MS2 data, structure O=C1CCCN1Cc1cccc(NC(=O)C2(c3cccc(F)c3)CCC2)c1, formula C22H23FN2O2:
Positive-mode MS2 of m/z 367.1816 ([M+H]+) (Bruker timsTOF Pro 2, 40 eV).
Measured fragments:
BIG PEAKS [30-100%]: 132.0449	149.0767	226.1034	254.0982	282.1293
MID-SIZE PEAKS [5-30%]: 98.0603	109.0450	234.0921
Collision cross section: 189.6
